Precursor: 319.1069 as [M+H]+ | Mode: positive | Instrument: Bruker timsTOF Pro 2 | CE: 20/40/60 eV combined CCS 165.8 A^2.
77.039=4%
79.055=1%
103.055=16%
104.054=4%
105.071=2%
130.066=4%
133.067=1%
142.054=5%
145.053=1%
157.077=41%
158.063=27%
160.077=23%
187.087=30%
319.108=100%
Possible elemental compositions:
C15H18F3O2P (-0.1 ppm), C16H18ClF3O (-0.6 ppm), C14H14F4N2O2 (+1.5 ppm), C9H15ClF4N6 (+4.2 ppm), C17H19O4P (-7.8 ppm); 68 CHNOPSFCl formulas within 10 ppm
Suggest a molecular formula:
C14H14F4N2O2
Formula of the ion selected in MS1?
C14H15F4N2O2+
Peak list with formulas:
77.039 C3H6FO+
Which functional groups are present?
benzene ring, pyrimidine
Structure, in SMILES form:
CCc1ccc2nc(COCC(F)(F)C(F)F)[nH]c(=O)c2c1
